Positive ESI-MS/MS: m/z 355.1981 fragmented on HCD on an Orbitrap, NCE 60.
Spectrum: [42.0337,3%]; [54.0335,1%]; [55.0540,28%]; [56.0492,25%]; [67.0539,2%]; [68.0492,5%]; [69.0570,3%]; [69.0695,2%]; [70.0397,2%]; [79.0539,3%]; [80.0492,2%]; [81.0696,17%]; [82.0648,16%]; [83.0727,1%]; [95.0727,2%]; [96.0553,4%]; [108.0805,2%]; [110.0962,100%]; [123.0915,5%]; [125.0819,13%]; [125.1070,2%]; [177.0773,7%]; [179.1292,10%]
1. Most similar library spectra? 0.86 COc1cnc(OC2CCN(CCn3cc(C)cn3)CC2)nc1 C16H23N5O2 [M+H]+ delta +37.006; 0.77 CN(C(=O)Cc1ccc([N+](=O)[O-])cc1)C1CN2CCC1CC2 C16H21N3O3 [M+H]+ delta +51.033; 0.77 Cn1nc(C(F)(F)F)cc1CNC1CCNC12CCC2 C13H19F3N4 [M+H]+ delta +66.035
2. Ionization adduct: [M+H]+
3. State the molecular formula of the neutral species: C17H22N8O
4. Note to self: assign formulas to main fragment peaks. 110.0962 C7H12N+, 56.0492 C3H6N+, 55.0540 C4H7+
5. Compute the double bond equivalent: 11
6. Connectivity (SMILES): Cn1cc(-c2cnc(OC3CCN(CCn4nccn4)CC3)nc2)cn1
7. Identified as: 5-(1-methyl-1H-pyrazol-4-yl)-2-({1-[2-(2H-1,2,3-triazol-2-yl)ethyl]piperidin-4-yl}oxy)pyrimidine
